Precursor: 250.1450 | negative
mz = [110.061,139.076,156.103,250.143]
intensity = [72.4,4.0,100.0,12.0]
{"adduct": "[M-H]-", "formula": "C14H21NO3", "precursor_ion": "C14H20NO3-", "fragments": "156.103 C8H14NO2-; 139.076 C8H11O2-; 110.061 C6H8NO-", "smiles": "O=C(NC1CCCCCC1C(=O)O)C1CC=CC1", "instrument": "Bruker timsTOF Pro 2", "collision_energy": "40 eV", "ccs": "164.1"}
